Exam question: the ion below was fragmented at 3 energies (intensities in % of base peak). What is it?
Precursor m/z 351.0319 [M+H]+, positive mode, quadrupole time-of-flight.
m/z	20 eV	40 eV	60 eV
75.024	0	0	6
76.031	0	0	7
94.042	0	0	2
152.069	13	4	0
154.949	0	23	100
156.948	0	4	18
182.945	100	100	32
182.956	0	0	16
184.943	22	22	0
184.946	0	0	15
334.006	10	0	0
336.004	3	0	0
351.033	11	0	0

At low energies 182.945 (C7H4BrO+) dominates the spectrum; 154.949 (C6H4Br+) does so at high energies.
{"formula": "C13H14BrF3N2O", "smiles": "NC1CCC(C(F)(F)F)N(C(=O)c2ccccc2Br)C1"}
